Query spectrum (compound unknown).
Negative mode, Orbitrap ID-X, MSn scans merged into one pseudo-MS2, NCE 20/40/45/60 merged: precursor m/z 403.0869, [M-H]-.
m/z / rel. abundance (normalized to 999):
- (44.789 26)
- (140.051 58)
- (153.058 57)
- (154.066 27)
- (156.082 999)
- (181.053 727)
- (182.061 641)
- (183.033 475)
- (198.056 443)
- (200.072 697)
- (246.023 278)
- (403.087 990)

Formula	C21H16N4O3S
Smiles	S(=O)(=O)(Nc1cc(-c2ccccc2)[nH]n1)c1ccc2c3c(cccc13)C(=O)N2C
